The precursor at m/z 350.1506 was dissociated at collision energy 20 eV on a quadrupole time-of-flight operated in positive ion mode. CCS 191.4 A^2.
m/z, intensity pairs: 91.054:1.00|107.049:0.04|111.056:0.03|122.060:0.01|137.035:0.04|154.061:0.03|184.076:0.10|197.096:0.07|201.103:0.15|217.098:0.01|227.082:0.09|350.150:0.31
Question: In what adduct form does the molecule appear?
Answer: [M+H]+
Question: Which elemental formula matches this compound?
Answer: C20H19N3O3
Question: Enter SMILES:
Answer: O=C(NCc1cccc(O)c1)Nc1ccc(OCc2ccccc2)nc1
Question: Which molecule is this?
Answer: 1-[6-(benzyloxy)pyridin-3-yl]-3-[(3-hydroxyphenyl)methyl]urea
